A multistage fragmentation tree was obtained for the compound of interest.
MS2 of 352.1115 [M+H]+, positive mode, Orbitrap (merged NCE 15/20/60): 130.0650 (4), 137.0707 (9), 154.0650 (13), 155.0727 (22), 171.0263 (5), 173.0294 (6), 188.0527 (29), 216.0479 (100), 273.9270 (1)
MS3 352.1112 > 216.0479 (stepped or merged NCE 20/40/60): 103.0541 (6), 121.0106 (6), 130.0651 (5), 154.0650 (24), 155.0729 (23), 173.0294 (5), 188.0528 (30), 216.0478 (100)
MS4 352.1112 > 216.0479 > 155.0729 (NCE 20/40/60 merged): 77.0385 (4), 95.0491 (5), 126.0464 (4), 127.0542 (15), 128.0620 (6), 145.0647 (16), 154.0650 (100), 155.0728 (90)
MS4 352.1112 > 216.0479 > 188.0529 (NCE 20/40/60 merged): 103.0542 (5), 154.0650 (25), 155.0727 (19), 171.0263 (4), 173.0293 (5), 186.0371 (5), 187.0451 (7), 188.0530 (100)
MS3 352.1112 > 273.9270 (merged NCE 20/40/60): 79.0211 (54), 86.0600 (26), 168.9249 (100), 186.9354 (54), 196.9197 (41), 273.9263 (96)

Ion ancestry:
C19H18N3O2S+ -(C7H8N2O)-> C12H10NOS+ -(CO)-> C11H10NS+
{"formula": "C19H17N3O2S", "smiles": "NC(=O)c1cccc(NC(=O)c2c(-n3cccc3)sc3c2CCC3)c1"}
